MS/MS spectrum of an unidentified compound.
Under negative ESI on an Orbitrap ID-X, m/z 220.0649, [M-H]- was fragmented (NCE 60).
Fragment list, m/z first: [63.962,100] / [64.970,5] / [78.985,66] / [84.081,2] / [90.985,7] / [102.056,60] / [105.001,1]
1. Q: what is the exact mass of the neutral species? 221.0722
2. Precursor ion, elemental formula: C8H14NO4S-
3. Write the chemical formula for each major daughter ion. 102.056 C4H8NO2-; 90.985 C2H3O2S-; 78.985 CH3O2S-; 64.970 HO2S-; 63.962 O2S-
4. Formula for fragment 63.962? O2S-
5. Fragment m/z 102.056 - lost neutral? C4H6O2S
6. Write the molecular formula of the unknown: C8H15NO4S
7. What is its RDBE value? 2
8. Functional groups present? carboxylic acid; sulfone; tertiary amine
9. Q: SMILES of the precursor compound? CC(C)(C(=O)O)N1CCS(=O)(=O)CC1
